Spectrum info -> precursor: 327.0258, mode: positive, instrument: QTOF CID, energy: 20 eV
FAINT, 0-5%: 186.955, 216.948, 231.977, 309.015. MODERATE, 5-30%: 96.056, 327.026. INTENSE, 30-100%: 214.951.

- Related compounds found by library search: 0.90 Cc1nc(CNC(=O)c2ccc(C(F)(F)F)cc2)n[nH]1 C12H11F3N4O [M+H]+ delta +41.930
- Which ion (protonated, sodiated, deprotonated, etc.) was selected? [M+H]+
- Formula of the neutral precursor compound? C12H12BrFN4O
- Major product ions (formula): 214.951 C8H5BrFO+; 96.056 C4H6N3+
- Suggested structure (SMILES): O=C(NC(C)c1nc[nH]n1)c1cc(F)cc(Br)c1C
